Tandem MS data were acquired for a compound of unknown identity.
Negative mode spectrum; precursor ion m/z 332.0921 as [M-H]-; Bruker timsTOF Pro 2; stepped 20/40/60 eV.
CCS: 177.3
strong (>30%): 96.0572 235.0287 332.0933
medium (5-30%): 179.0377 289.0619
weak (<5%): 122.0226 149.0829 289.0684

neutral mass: 333.0993
precursor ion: C15H15ClN5O2-
fragments: 235.0287 C11H8ClN2O2-, 179.0377 C9H8ClN2-, 149.0829 C7H9N4-, 96.0572 C4H6N3-
formula: C15H16ClN5O2
rdbe: 10
groups: amide, lactam, benzene ring, aryl chloride
smiles: Cn1nncc1CC(=O)NC1CCN(c2ccccc2Cl)C1=O
